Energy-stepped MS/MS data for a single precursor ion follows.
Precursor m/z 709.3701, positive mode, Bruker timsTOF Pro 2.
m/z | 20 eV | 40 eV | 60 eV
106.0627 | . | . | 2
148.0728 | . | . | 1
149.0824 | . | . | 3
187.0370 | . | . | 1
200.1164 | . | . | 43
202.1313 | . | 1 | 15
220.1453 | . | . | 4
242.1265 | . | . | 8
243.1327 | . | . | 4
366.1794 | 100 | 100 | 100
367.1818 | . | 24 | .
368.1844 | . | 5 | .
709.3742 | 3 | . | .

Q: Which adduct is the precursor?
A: [2M+Na]+
Q: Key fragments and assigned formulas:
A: 366.1794 C19H25N3NaO3+; 202.1313 C10H17N3Na+; 200.1164 C10H15N3Na+
Q: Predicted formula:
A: C19H25N3O3
Q: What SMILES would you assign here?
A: COc1ccccc1OCC(=O)N1CCCCC1Cn1cc(C)cn1
